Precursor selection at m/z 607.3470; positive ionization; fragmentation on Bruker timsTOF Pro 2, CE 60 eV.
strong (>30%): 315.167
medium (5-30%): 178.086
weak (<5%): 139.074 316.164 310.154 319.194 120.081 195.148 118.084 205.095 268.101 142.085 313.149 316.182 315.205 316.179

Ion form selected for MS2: [2M+Na]+. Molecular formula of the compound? C16H24N2O3. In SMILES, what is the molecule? N(CC(=O)Nc1ccc(CCO)cc1)C(=O)CCC(C)C.
